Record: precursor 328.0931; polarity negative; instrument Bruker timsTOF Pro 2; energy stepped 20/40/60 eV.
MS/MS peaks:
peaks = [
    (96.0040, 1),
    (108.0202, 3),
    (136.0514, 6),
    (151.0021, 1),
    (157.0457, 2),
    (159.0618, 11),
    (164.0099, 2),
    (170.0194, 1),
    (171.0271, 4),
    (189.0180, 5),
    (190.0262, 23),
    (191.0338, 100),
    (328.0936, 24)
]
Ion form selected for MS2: [M-H]-
Provide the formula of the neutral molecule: C17H16FN3OS
Annotated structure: CCn1cc(NC(=O)c2cc(-c3ccc(F)cc3)c(C)s2)cn1
